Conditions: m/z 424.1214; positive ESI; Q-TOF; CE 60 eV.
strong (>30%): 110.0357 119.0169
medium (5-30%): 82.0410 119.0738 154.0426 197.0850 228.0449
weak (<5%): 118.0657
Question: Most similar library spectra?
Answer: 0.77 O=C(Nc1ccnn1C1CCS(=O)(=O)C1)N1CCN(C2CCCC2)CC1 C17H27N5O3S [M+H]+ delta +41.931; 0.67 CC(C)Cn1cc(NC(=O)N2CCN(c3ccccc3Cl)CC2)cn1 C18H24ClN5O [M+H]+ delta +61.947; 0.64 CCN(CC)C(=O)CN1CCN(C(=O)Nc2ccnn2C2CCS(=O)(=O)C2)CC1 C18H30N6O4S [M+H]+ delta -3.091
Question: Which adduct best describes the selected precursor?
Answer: [M+H]+
Question: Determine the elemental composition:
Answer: C18H22ClN5O3S
Question: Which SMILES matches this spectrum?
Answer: O=C(Nc1ccnn1C1CCS(=O)(=O)C1)N1CCN(c2cccc(Cl)c2)CC1
